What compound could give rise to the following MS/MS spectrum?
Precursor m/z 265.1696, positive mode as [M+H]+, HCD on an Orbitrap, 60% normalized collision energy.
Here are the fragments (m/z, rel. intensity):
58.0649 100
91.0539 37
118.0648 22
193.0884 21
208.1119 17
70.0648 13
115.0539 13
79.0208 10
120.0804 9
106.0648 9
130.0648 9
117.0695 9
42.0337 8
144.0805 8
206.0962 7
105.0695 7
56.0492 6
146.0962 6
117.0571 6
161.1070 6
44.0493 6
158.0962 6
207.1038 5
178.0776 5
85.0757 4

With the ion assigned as [M+H]+, the free molecule has mass 265.1696 - 1.0073 = 264.1623.
At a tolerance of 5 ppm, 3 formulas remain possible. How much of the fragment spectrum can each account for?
C8H18F2N8 +0.3 ppm, 71%
C18H20N2 -1.2 ppm, 97%
C10H24N4O2S +1.2 ppm, 44%
Most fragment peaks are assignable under C18H20N2, so it is kept (-1.2 ppm, RDBE 10).
Proposed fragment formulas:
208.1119 C15H14N+, loss of C3H7N
193.0884 C14H11N+, loss of C4H10N
118.0648 C8H8N+, loss of C10H13N
115.0539 C9H7+, loss of C9H14N2
91.0539 C7H7+, loss of C11H14N2; benzyl/tropylium
70.0648 C4H8N+, loss of C14H13N
58.0649 C3H8N+, loss of C15H13N
Assign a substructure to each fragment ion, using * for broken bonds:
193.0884 *C1c2ccccc2Cc2ccccc2N1*
70.0648 *CCN(C)C*
What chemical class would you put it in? Benzazepines / Dibenzazepines
The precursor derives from mianserin (C18H20N2), SMILES CN1CCN2c3ccccc3Cc3ccccc3C2C1.
